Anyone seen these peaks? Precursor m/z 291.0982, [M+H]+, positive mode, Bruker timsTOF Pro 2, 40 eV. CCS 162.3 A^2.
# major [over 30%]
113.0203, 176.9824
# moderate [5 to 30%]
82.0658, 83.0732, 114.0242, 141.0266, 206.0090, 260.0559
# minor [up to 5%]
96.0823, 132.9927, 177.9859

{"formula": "C12H16F2N2O2S", "groups": "secondary amine; sulfonamide; benzene ring; pyrrolidine; aryl fluoride", "smiles": "CNCC1CCN(S(=O)(=O)c2cc(F)cc(F)c2)C1"}
